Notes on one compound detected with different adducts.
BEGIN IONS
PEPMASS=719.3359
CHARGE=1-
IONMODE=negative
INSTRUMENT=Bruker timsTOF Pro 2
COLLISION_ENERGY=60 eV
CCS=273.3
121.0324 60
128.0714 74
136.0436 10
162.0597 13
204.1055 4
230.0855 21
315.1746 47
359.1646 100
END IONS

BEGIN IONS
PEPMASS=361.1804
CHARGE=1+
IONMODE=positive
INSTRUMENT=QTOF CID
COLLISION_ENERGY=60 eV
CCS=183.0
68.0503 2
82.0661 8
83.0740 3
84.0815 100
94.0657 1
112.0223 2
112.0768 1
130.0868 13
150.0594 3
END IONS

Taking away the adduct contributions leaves 360.1716 from 719.3359 as [2M-H]-, 360.1731 from 361.1804 as [M+H]+.
{"formula": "C16H28N2O5S", "fragments": "from the [2M-H]- precursor, 359.1646 C16H27N2O5S-, 315.1746 C15H27N2O3S-, 230.0855 C10H16NO3S-, 128.0714 C6H10NO2-, 121.0324 C4H9O2S-", "smiles": "CCCCS(=O)(=O)N1CCC(C(=O)N2CCCCC2C(=O)O)CC1"}
